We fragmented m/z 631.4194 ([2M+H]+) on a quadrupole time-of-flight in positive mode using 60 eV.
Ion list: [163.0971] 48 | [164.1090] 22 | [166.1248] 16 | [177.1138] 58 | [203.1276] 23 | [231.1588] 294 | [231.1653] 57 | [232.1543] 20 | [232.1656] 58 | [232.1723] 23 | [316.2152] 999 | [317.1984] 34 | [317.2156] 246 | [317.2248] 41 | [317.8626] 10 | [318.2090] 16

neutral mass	315.2059
precursor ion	C34H51N10O2+
formula	C17H25N5O
groups	lactam, pyrimidine
smiles	O=C1CCCN1C1CCCN(c2cc(NC3CC3)ncn2)CC1
name	1-{1-[6-(cyclopropylamino)pyrimidin-4-yl]azepan-4-yl}pyrrolidin-2-one
